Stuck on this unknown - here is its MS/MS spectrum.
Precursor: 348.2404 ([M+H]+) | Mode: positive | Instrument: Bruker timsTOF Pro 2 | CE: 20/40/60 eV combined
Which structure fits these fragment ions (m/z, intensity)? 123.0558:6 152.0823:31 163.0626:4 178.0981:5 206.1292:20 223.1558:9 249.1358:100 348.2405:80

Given [M+H]+, one obtains M = 348.2404 - 1.0073 = 347.2331 Da.
Taking C18H29N5O2 from the 13 candidates at 10 ppm (+2.9 ppm error, RDBE 7).
Peak-by-peak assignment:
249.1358 C12H17N4O2+, loss of C6H13N
223.1558 C11H19N4O+, loss of C7H11NO
206.1292 C11H16N3O+, loss of C7H14N2O
178.0981 C9H12N3O+, loss of C9H18N2O
152.0823 C7H10N3O+, loss of C11H20N2O
123.0558 C6H7N2O+, loss of C12H23N3O
Identified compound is 1-cyclohexyl-3-[1-(2-methoxy-6-methylpyrimidin-4-yl)piperidin-4-yl]urea; C18H29N5O2; COc1nc(C)cc(N2CCC(NC(=O)NC3CCCCC3)CC2)n1
